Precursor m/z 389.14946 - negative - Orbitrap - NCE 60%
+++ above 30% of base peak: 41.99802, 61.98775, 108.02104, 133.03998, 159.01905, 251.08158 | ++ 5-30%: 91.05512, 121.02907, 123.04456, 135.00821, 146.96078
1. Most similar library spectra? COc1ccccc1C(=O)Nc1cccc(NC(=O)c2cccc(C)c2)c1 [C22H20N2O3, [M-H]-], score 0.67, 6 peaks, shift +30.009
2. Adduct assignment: [M-H]-
3. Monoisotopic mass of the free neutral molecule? 390.1580
4. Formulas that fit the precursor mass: C16H27FN4O2S2 (+2.0 ppm), C16H27N2O7P (+2.9 ppm), C23H22N2O4 (-3.1 ppm); 61 CHNOPSFCl formulas within 5 ppm
5. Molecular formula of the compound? C23H22N2O4
6. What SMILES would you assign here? COc1cccc(OC)c1C(=O)Nc1cccc(NC(=O)c2ccccc2C)c1
